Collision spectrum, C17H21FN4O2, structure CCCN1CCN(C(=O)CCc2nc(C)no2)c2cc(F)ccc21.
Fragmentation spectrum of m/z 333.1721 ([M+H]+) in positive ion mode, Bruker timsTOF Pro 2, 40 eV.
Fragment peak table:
peak_list:
  194.1222: 30  # C11H15FN2+
  193.1138: 3  # C11H14FN2+
  165.0829: 100  # C9H10FN2+
  164.0742: 2  # C9H9FN2+
  152.0750: 45  # C8H9FN2+
  151.0672: 10  # C8H8FN2+
  150.0597: 2  # C8H7FN2+
  139.0506: 31  # C6H7N2O2+
  137.0517: 3
  111.0555: 3  # C5H7N2O+
  83.0244: 3  # C3H3N2O+
CCS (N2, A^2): 176.8
